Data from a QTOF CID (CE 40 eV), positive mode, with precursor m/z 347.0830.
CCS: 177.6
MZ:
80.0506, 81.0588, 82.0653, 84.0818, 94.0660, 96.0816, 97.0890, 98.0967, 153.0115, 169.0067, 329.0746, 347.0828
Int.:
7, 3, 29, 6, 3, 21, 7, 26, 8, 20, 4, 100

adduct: [M+H]+
formula: C14H19ClN2O4S
smiles: Cc1c(Cl)cc(C(=O)O)cc1S(=O)(=O)NCC1CCN(C)C1
